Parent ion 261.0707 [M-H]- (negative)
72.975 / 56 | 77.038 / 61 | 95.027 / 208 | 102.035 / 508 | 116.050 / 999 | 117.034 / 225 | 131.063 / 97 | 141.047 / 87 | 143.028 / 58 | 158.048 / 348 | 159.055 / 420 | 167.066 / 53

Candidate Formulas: C13H14N2O2S (+1.4 ppm), C8H17F3N2S2 (-2.1 ppm), C10H13ClF2N4 (-6.5 ppm); 32 CHNOPSFCl formulas within 10 ppm
Formula: C13H14N2O2S
Smiles: CSCCC(=O)Nc1nc(-c2ccccc2)co1
Instrument: Bruker timsTOF Pro 2
Collision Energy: 60 eV
Ccs: 165.2
